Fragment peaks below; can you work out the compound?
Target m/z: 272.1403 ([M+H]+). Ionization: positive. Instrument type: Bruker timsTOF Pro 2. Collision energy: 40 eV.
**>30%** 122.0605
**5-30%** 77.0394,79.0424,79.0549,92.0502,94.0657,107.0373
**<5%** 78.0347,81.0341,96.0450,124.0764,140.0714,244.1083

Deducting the [M+H]+ adduct from the precursor gives 272.1403 - 1.0073 = 271.1330 Da.
Exam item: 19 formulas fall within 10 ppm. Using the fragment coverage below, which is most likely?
C12H18FN3O3 -0.7 ppm, 98%
C13H22NO3P -2.6 ppm, 98%
C15H17N3O2 +3.5 ppm, 100%
C8H14FN9O +9.2 ppm, 100%
Result: C15H17N3O2 (+3.5 ppm, RDBE 9). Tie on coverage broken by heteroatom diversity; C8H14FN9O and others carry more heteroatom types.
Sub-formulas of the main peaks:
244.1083 C13H14N3O2+, loss of ethylene (C2H4)
122.0605 C7H8NO+, loss of C8H10N2O
107.0373 C6H5NO+, loss of C9H13N2O
96.0450 C5H6NO+, loss of C10H12N2O
94.0657 C6H8N+, loss of C9H10N2O2
92.0502 C6H6N+, loss of C9H12N2O2
79.0424 C5H5N+, loss of C10H13N2O2
77.0394 C6H5+, loss of C9H13N3O2
Formula C15H17N3O2 - structure c1nc(C2CCC2)cc(=O)n1Cc1cccc(OC)n1.
